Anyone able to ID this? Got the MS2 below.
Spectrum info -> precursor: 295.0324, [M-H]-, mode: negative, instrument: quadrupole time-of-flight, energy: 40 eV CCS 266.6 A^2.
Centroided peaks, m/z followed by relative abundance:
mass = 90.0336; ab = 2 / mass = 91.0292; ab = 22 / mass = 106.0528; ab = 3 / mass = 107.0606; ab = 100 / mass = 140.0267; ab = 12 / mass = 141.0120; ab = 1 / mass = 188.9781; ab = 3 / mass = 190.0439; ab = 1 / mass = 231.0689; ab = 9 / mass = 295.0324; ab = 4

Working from [M-H]-: M = 295.0324 + 1.0073 = 296.0397 Da.
73 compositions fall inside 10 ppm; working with C13H13ClN2O2S (+3.5 ppm; RDBE 8).
Sub-formulas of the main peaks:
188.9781 C7H6ClO2S-, loss of C6H6N2
107.0606 C6H7N2-, loss of C7H5ClO2S
106.0528 C6H6N2-, loss of C7H6ClO2S
91.0292 C5H3N2-, loss of C8H9ClO2S
Cleaved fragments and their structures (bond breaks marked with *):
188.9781 *S(=O)(=O)c1ccc(Cl)c(C)c1
107.0606 *Nc1cccc(C)n1
106.0528 *Nc1cccc(C)n1
91.0292 *Nc1cccc(*)n1
Compound: Cc1cccc(NS(=O)(=O)c2ccc(Cl)c(C)c2)n1; Formula: C13H13ClN2O2S
